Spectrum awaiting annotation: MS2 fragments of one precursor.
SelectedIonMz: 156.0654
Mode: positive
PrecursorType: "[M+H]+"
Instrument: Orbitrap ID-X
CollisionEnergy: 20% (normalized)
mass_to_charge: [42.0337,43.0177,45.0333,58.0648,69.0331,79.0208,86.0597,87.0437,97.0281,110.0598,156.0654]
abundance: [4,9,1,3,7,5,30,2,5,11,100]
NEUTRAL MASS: 155.0582
NEUTRAL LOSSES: CH2O2 (formic acid (or H2O + CO)) to 110.0598
FORMULA: C7H9NO3
RDBE: 4
SMILES: Cc1noc(C)c1CC(=O)O
